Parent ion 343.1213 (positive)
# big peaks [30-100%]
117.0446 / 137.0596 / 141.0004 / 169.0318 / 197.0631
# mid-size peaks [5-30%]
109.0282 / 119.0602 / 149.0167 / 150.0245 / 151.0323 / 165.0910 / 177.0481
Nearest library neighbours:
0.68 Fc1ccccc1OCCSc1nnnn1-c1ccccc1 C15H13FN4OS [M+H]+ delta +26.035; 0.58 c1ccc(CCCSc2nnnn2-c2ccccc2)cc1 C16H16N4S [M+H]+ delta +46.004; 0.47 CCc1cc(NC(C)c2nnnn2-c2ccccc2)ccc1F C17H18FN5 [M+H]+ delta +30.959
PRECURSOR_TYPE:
[M+H]+
Computed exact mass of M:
342.1150
Which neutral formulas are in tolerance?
C10H21ClFN6O2P (+1.2 ppm), C13H23FO7S (-2.4 ppm), C17H18N4O2S (-3.0 ppm), C15H17F3N4S (+4.2 ppm), C12H21F2N2O5P (-4.7 ppm); 39 CHNOPSFCl formulas within 5 ppm
Chemical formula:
C17H18N4O2S
Exercise: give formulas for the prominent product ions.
197.0631 C10H13O2S+, 169.0318 C8H9O2S+, 137.0596 C8H9O2+
Enter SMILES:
CCOc1ccc(OCCSc2nnnn2-c2ccccc2)cc1
MS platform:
Orbitrap ID-X
Which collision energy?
NCE 30
